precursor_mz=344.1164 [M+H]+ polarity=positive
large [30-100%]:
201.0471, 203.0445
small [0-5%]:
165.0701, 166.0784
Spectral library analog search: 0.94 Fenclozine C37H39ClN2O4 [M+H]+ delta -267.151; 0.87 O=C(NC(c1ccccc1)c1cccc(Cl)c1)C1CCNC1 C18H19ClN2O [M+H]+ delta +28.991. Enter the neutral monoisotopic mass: 343.1088. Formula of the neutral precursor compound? C18H18ClN3O2. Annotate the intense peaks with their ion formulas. 201.0471 C13H10Cl+; 166.0784 C13H10+. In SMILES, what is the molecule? O=C(CNC(c1ccccc1)c1cccc(Cl)c1)N1CCNC1=O. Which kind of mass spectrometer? Bruker timsTOF Pro 2. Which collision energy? 20 eV. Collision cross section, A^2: 182.3.
